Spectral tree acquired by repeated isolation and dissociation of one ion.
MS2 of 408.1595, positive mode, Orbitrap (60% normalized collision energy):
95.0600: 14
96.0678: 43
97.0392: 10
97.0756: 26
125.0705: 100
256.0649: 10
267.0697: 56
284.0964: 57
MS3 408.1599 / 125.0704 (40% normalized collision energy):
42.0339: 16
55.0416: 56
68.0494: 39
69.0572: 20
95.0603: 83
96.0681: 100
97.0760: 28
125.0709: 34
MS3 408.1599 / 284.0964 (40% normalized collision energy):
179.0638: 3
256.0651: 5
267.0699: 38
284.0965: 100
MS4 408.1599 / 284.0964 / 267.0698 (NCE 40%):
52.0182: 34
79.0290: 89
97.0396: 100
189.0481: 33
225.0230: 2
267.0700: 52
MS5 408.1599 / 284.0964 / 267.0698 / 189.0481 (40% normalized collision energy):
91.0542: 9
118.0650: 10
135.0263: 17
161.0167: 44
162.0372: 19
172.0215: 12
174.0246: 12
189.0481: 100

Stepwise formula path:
C20H22N7OS+, minus C14H13N5S gives C6H9N2O+
C20H22N7OS+, minus C6H8N2O gives C14H14N5S+, minus H3N gives C14H11N4S+, minus C4H2N2 gives C10H9N2S+
Determine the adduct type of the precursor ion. [M+H]+. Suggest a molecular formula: C20H21N7OS. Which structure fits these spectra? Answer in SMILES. Cn1cc(C(CO)Nc2nc(-c3cnccn3)nc3sc4c(c23)CCCC4)cn1.
